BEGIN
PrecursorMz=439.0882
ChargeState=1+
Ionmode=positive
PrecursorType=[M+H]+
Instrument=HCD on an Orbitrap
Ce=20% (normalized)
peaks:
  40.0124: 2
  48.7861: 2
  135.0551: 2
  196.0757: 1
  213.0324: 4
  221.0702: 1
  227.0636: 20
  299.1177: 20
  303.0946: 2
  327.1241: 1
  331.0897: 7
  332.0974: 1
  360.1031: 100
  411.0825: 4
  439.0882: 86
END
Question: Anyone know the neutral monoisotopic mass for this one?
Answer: 438.0820
Question: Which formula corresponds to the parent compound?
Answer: C21H18N4O3S2
Question: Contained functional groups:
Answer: sulfonamide; benzene ring; furan; thiophene; pyrazole
Question: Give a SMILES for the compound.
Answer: CS(=O)(=O)N1N=C(c2ccco2)CC1c1cn(-c2ccccc2)nc1-c1cccs1
